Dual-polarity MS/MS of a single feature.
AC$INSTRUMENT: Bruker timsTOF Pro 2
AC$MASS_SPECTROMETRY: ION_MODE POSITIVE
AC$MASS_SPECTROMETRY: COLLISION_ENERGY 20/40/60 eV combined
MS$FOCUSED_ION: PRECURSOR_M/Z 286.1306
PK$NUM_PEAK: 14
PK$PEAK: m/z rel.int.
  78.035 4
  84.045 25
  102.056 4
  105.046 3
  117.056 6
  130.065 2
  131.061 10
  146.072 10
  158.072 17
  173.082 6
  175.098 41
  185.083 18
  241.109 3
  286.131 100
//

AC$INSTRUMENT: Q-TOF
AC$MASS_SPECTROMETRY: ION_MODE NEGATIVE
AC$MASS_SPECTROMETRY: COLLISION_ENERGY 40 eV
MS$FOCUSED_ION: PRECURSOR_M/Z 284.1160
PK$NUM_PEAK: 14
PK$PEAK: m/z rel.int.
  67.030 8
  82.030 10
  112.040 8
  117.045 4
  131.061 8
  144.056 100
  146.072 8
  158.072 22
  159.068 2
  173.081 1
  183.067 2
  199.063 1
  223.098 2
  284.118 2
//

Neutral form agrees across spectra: 285.1233 from 286.1306 as [M+H]+, 285.1233 from 284.1160 as [M-H]-.
Question: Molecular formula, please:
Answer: C14H15N5O2
Question: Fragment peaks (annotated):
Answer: from the [M+H]+ precursor, 185.083 C10H9N4+; 175.098 C9H11N4+; 158.072 C9H8N3+; 146.072 C8H8N3+; 84.045 C4H6NO+
Question: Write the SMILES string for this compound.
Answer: O=C1CCC(C(=O)NCc2ccnc(-n3cccn3)c2)N1
